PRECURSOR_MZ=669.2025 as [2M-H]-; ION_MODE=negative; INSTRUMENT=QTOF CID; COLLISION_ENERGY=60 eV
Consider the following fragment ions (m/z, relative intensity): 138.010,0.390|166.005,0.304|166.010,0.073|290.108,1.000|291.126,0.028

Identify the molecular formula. C16H18ClN3O3. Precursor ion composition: C32H35Cl2N6O6-. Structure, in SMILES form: Cc1nn(C)c(C)c1CC(=O)NC(C(=O)O)c1ccc(Cl)cc1.
